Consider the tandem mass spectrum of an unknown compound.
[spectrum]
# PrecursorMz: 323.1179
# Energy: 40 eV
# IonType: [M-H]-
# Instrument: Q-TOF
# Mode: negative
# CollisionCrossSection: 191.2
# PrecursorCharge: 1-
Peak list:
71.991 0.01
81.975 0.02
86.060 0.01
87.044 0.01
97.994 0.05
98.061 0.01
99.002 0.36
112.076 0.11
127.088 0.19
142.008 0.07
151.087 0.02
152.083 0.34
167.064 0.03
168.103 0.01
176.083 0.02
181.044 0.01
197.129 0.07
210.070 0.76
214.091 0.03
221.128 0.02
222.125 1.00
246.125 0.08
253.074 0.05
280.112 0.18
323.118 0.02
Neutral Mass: 324.1256
Precursor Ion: C14H19N4O3S-
Fragments: 210.070 C9H12N3OS-, 127.088 C6H11N2O-, 99.002 C3H3N2S-
Formula: C14H20N4O3S
Rdbe: 7
Groups: amide; piperidine; thiazole
Smiles: CCCC(=O)N1CCCC(C(=O)Nc2nc(C(N)=O)cs2)C1
Name: 1-butanoyl-N-(4-carbamoyl-1,3-thiazol-2-yl)piperidine-3-carboxamide
